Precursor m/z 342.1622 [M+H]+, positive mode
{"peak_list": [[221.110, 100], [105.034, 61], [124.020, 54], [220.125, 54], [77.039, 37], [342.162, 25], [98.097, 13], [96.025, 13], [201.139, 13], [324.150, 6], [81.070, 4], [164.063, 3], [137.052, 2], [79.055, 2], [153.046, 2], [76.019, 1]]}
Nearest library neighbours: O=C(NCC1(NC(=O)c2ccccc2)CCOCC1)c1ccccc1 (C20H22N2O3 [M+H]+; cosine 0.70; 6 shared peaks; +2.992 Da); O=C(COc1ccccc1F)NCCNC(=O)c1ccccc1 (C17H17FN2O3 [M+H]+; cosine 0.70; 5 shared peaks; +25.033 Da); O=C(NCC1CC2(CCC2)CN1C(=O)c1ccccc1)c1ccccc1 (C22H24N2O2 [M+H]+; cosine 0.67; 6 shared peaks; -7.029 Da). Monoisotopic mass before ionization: 341.1540. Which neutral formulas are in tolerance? C17H25FNO3P (-2.0 ppm), C19H20FN3O2 (+2.8 ppm), C15H29Cl2NO3 (+7.3 ppm), C10H24ClN7O4 (-8.5 ppm), C24H20FN (-9.0 ppm); 44 CHNOPSFCl formulas within 10 ppm. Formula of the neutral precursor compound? C19H20FN3O2. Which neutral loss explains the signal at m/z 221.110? C7H7NO. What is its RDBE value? 11. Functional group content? amide, benzene ring, pyridine, piperidine, aryl fluoride. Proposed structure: O=C(NCC1CCCCN1C(=O)c1ccncc1F)c1ccccc1. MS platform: Bruker timsTOF Pro 2. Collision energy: 20/40/60 eV combined. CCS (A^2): 181.6.
